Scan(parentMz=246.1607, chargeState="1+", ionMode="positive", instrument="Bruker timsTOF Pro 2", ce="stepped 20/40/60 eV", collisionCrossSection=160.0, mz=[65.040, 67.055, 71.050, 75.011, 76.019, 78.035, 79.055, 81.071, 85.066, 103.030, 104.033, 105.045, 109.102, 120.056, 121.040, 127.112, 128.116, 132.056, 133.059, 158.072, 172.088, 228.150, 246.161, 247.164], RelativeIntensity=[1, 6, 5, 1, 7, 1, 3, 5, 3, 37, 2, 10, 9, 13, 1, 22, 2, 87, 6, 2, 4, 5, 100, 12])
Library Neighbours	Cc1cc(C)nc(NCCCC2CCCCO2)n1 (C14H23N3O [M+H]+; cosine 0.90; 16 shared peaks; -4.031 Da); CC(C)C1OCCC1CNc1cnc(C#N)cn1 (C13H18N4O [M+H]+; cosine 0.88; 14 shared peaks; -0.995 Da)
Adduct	[M+H]+
Formula	C14H19N3O
Precursor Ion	C14H20N3O+
Rdbe	7
Smiles	N#Cc1ccc(NCCCC2CCCCO2)nc1
Name	6-{[3-(oxan-2-yl)propyl]amino}pyridine-3-carbonitrile
